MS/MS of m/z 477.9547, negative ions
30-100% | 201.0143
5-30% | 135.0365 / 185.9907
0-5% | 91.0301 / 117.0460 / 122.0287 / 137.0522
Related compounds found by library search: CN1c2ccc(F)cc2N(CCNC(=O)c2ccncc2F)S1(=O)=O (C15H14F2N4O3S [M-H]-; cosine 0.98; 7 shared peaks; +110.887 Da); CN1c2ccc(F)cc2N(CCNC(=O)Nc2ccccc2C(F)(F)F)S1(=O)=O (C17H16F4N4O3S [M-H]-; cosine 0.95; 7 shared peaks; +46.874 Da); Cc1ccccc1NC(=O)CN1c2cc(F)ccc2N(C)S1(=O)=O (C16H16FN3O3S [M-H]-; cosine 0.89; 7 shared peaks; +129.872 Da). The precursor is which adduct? [M+HCOO]-. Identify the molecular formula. C14H13BrFN3O3S2. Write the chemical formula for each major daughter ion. 201.0143 C7H6FN2O2S-; 135.0365 C7H4FN2-. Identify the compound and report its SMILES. O=C(NCCN1c2cc(F)ccc2N(C)S1(=O)=O)c1cc(Br)cs1. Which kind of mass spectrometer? Orbitrap ID-X. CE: NCE 60%.
